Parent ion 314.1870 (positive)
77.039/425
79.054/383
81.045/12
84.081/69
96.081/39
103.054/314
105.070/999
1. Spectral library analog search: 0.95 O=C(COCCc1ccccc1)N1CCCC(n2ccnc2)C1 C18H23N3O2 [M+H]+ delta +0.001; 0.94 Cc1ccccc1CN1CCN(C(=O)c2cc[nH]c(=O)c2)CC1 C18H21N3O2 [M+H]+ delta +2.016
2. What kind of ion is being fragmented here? [M+H]+
3. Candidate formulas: C10H25ClFN7O (+1.3 ppm), C18H23N3O2 (+2.2 ppm), C8H21F2N9O2 (+3.5 ppm), C8H24FN9OS (-3.6 ppm), C15H27ClF3N (+4.2 ppm); 25 CHNOPSFCl formulas within 10 ppm
4. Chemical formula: C18H23N3O2
5. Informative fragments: 84.081 = tetrahydropyridinium (piperidine type); 77.039 = phenyl
6. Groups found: amide, benzene ring, piperidine, pyrazole
7. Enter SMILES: O=C(COCCc1ccccc1)N1CCCC(n2cccn2)C1
8. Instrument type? Bruker timsTOF Pro 2
9. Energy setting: 60 eV
10. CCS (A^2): 169.4
